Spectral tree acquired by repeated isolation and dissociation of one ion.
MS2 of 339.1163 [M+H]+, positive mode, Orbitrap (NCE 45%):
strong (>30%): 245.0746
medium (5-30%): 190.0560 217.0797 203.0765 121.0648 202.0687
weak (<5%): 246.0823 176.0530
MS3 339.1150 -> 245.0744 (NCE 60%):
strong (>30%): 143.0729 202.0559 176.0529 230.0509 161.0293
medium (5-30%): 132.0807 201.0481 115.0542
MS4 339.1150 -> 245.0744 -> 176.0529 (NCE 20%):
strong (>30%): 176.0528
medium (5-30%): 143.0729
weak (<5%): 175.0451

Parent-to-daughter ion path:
C19H19N2O2S+ -(C6H6O)-> C13H13N2OS+ -(C3H3NO)-> C10H10NS+
Elemental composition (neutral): C19H18N2O2S
Structure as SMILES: Cc1nc(-c2ccc(NC(=O)C(C)Oc3ccccc3)cc2)cs1
